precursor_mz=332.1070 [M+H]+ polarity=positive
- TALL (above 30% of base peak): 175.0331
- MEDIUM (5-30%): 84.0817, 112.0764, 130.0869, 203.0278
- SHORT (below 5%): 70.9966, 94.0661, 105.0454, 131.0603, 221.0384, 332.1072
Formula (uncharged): C16H17N3O3S
Label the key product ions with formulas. 203.0278 C10H7N2OS+; 175.0331 C9H7N2S+; 130.0869 C6H12NO2+; 112.0764 C6H10NO+; 84.0817 C5H10N+
Which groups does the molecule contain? carboxylic acid; amide; pyridine; piperidine; thiazole
Give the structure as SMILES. O=C(O)C1CCN(C(=O)Cc2csc(-c3cccnc3)n2)CC1
Structure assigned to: 1-{2-[2-(pyridin-3-yl)-1,3-thiazol-4-yl]acetyl}piperidine-4-carboxylic acid
MS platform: Bruker timsTOF Pro 2
Which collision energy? 40 eV
CCS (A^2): 179.9
